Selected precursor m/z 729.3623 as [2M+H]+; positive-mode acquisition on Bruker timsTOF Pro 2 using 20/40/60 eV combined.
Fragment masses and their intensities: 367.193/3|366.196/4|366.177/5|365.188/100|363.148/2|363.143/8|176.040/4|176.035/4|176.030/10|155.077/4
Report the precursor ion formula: C44H49N4O6+
Molecular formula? C22H24N2O3
Functional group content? amide, lactam, benzene ring, pyrrolidine
Structural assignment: c1ccc(C(CC)C2CCCN2C(=O)c2ccc3c(c2)NC(=O)CO3)cc1
What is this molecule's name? 6-[2-(1-phenylpropyl)pyrrolidine-1-carbonyl]-3,4-dihydro-2H-1,4-benzoxazin-3-one
